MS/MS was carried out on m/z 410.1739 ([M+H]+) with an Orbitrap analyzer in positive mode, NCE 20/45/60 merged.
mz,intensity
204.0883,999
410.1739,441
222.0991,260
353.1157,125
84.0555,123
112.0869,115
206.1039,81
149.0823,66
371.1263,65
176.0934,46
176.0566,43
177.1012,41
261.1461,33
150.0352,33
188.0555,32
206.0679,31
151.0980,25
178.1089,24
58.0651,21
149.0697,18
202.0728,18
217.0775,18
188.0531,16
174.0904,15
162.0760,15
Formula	C20H20FN7O2
Groups	lactam, aniline nitrogen, nitrile, benzene ring, pyrazole, pyrimidine, aryl fluoride
Name	elzovantinib
Smiles	CCN1Cc2c(ccc(F)c2C#N)OC(C)CNC(=O)c2c(N)nn3ccc1nc23
